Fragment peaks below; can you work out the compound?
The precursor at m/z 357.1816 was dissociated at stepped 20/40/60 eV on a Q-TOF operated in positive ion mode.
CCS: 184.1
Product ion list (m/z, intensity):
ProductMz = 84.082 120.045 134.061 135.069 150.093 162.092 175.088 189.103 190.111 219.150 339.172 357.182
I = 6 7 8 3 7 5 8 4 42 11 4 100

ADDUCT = [M+H]+
PRECURSOR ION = C20H25N2O4+
FRAGMENTS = 219.150 C13H19N2O+; 190.111 C11H14N2O+; 175.088 C10H11N2O+; 162.092 C10H12NO+; 150.093 C9H12NO+; 134.061 C8H8NO+; 120.045 C7H6NO+; 84.082 C5H10N+
FORMULA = C20H24N2O4
GROUPS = carboxylic acid; methoxy; tertiary amine; aniline nitrogen; benzene ring; piperazine
SMILES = COc1ccccc1N1CCN(CCOc2ccccc2C(=O)O)CC1
